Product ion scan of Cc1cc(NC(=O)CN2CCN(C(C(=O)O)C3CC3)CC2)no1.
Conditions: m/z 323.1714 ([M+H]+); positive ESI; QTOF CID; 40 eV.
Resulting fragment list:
98.085 100% C5H10N2+; 99.092 39% C5H11N2+; 197.129 17% C10H17N2O2+; 151.124 16% C9H15N2+; 97.077 15% C5H9N2+; 138.116 13% C8H14N2+; 277.166 12% C14H21N4O2+; 153.139 10% C9H17N2+
Collision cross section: 179.6
